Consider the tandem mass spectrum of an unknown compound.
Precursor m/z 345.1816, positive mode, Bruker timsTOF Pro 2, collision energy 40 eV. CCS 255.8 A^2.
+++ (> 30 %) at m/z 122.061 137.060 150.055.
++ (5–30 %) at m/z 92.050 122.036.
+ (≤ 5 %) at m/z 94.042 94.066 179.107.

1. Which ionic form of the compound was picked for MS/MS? [M+H]+
2. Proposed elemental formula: C19H24N2O4
3. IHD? 9
4. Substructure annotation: amide; methoxy; benzene ring; pyridine
5. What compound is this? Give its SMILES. CCCOc1ccc(CNC(=O)Cn2cccc(C)c2=O)cc1OC
